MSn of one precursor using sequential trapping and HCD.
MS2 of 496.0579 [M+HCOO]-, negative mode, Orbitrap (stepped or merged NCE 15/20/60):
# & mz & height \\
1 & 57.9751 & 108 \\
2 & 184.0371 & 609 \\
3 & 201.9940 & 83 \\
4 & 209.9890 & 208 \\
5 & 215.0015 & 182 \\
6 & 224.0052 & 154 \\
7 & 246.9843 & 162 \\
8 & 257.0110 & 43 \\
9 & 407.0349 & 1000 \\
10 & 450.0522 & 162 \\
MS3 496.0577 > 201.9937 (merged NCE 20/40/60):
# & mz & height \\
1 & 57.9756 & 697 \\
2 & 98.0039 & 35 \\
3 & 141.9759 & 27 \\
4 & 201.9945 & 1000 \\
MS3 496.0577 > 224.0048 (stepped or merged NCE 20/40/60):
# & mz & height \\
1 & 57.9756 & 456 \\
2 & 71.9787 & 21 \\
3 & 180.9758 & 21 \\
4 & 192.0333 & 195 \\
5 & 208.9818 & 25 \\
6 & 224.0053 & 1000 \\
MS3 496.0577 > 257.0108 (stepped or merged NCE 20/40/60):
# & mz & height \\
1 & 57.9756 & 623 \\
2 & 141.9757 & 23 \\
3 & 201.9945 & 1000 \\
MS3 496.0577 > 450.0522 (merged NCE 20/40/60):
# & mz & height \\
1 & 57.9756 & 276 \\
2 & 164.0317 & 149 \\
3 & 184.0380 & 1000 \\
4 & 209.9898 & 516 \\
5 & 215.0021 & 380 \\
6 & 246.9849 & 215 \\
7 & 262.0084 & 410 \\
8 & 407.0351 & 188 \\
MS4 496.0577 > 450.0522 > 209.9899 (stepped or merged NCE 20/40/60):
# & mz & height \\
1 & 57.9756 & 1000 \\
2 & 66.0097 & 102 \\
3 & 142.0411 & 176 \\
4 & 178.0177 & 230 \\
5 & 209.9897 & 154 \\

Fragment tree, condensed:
C19H14ClF3N7O2S- -(C10H10ClN3O2)-> C9H4F3N4S-
C19H14ClF3N7O2S- -(CH2O2)-> C18H12ClF3N7S- -(C10H7F3N4)-> C8H5ClN3S-
Formula: C18H13ClF3N7S
Smiles: c1cc(C(F)(F)F)ccc1-n1nnnc1CSc1nnc(-c2ccccc2Cl)n1C
